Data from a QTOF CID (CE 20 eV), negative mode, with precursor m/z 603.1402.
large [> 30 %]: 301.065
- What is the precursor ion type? [2M-H]-
- Exact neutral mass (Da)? 302.0725
- Chemical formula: C15H14N2O3S
